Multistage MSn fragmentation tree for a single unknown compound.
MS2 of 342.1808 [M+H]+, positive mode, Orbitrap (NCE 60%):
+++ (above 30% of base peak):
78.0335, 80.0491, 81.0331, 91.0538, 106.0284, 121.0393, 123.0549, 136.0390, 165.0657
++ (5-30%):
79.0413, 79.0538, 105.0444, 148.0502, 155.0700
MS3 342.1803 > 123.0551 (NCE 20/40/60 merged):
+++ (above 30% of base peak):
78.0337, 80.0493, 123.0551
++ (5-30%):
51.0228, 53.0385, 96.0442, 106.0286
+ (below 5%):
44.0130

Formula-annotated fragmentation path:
C19H24N3O3+ -(C13H17NO2)-> C6H7N2O+
Formula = C19H23N3O3
Smiles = CCCCOc1ccc(C=NNC(=O)c2cccnc2)cc1OCC
